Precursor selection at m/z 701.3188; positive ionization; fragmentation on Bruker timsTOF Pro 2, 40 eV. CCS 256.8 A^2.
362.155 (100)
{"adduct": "[2M+Na]+", "neutral_mass": "339.1646", "formula": "C18H23F2NO3", "rdbe": "7"}
